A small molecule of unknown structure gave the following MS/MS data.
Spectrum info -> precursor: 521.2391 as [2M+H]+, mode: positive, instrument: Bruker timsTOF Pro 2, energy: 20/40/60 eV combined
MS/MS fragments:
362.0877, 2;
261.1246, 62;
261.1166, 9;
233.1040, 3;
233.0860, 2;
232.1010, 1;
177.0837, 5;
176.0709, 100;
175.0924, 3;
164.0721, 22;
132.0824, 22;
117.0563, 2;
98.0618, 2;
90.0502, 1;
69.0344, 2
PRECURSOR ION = C28H33N4O6+
FRAGMENTS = 261.1246 C14H17N2O3+, 176.0709 C10H10NO2+, 164.0721 C9H10NO2+
FORMULA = C14H16N2O3
SMILES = O=C(NCc1ccc(N2CCOC2=O)cc1)C1CC1
